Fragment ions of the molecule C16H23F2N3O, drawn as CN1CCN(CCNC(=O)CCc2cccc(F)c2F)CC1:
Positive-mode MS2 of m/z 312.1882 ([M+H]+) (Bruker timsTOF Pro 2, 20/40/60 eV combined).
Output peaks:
| m/e | rel_int | annotation |
| --- | --- | --- |
| 85.053 | 0.062 | C4H7NO+ |
| 91.055 | 0.026 |  |
| 101.039 | 0.103 |  |
| 101.108 | 0.179 | C5H13N2+ |
| 115.036 | 0.025 | C6H5F2+ |
| 121.046 | 0.075 |  |
| 127.036 | 0.293 | C7H5F2+ |
| 127.124 | 0.044 | C7H15N2+ |
| 141.052 | 0.516 | C8H7F2+ |
| 168.063 | 0.050 | C9H8F2N+ |
| 212.089 | 1.000 | C11H12F2NO+ |
| 312.189 | 0.923 | C16H24F2N3O+ |
